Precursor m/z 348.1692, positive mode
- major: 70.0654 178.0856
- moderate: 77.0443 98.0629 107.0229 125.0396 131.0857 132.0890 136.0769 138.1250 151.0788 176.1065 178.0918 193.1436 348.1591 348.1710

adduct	[M+Na]+
formula	C19H23N3O2
fragments	176.1065 C11H14NO+, 136.0769 C8H10NO+, 131.0857 C10H11+, 125.0396 C10H5+, 107.0229 C5H3N2O+, 70.0654 C4H8N+
diagnostic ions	70.0654 = pyrrolinium (proline/pyrrolidine immonium)
smiles	Cc1nc(C2CCCN2C(=O)CC2CCCc3ccccc32)no1
name	1-[2-(5-methyl-1,2,4-oxadiazol-3-yl)pyrrolidin-1-yl]-2-(1,2,3,4-tetrahydronaphthalen-1-yl)ethan-1-one
instrument	Bruker timsTOF Pro 2
collision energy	40 eV
ccs	178.0
